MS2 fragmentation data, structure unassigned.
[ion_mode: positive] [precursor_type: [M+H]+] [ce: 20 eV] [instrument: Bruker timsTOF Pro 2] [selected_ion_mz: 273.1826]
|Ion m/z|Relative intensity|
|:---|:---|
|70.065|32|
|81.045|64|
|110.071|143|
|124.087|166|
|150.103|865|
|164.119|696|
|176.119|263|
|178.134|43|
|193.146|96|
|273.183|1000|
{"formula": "C14H20N6", "smiles": "CN(C)c1ccc(C2CCCN2Cc2cc[nH]n2)nn1"}
